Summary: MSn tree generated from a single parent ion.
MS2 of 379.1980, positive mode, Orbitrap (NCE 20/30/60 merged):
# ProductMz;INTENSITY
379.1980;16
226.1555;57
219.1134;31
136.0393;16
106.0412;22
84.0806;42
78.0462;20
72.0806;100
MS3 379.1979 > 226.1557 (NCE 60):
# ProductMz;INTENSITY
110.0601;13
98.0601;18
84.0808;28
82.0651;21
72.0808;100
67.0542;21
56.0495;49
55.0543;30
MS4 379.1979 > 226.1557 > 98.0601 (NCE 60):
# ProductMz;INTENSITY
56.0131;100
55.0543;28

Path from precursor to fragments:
C18H27N4O5+ -(C7H7NO3)-> C11H20N3O2+ -(C6H12N2O)-> C5H8NO+
{"adduct": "[M+H]+", "formula": "C18H26N4O5", "smiles": "NC(CCCCNC(=O)OCc1ccc([N+](=O)[O-])cc1)C(=O)N1CCCC1"}
